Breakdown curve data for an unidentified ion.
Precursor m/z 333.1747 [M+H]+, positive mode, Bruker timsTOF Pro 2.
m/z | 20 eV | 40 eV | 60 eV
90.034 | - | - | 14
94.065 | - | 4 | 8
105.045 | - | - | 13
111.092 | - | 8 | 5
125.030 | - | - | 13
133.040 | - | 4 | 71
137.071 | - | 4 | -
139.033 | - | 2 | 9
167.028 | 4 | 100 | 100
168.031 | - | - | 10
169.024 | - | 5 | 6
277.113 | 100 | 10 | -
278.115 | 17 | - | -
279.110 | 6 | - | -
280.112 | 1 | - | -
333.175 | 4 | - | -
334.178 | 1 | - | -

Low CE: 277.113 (C13H17N4OS+) most intense. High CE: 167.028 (C7H7N2OS+) most intense.
Formula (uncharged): C17H24N4OS. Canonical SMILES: CC(C)(C)Sc1cc(CNC(=O)N2CCC(C#N)CC2)ccn1.
